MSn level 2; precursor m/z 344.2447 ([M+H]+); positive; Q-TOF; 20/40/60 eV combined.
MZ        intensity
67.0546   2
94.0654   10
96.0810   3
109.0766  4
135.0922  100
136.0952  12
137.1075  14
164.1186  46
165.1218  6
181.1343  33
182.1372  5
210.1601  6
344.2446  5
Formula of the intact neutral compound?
C19H29N5O
Any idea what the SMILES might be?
CCn1cc(C2OCCCC2CNC(C)c2cnc(C)nc2C)cn1
